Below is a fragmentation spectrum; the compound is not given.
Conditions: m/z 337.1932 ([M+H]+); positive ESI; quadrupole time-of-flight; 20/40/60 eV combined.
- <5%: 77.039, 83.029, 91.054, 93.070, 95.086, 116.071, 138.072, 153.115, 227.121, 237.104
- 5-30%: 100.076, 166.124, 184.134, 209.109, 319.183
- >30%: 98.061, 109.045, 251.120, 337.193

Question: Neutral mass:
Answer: 336.1849
Question: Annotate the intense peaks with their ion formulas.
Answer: 251.120 C13H16FN2O2+, 109.045 C7H6F+, 98.061 C5H8NO+
Question: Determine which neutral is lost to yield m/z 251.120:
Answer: C5H10O
Question: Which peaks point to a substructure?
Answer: 109.045 = fluorobenzyl, 100.076 = methylene-morpholinium
Question: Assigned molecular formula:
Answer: C18H25FN2O3
Question: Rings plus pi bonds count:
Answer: 7
Question: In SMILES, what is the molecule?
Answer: O=C(CN1CCOCC1C1CCCC1O)NCc1ccc(F)cc1
